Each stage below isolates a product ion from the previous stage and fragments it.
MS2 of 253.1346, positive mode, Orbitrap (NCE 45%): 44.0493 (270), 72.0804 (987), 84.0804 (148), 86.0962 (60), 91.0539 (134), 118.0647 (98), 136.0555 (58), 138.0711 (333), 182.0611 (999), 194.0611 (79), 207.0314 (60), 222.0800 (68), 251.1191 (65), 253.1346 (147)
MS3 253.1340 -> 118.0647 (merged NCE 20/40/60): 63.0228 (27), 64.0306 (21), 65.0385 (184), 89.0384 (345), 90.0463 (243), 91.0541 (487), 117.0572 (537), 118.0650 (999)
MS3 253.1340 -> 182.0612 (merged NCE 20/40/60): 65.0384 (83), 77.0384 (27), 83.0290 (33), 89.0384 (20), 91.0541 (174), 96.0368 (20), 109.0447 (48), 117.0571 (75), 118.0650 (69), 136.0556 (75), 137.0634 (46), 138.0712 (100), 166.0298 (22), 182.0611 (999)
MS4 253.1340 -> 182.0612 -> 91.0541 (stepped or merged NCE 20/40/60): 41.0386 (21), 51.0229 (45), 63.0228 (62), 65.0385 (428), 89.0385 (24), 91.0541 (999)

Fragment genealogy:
C13H18FN2O2+ -(C5H10FNO2)-> C8H8N+
C13H18FN2O2+ -(C4H9N)-> C9H9FNO2+
{"adduct": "[M+H]+", "formula": "C13H17FN2O2", "name": "4-(4-ethylpiperazin-1-yl)-3-fluorobenzoic acid", "smiles": "CCN1CCN(c2ccc(C(=O)O)cc2F)CC1"}
